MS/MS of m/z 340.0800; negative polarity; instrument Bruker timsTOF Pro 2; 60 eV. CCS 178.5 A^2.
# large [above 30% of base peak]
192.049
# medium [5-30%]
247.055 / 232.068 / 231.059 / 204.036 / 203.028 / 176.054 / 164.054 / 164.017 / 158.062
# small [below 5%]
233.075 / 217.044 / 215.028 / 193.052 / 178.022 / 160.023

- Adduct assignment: [M-H]-
- Elemental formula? C14H19N3O3S2
- Any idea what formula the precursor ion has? C14H18N3O3S2-
- What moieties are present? sulfonamide, thiophene, pyrimidine
- Assigned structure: CN(C)S(=O)(=O)Cc1nc2sc3c(c2c(=O)[nH]1)CCCCC3
- Best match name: N,N-dimethyl-1-{3-oxo-8-thia-4,6-diazatricyclo[7.5.0.0,2,7]tetradeca-1(9),2(7),5-trien-5-yl}methanesulfonamide
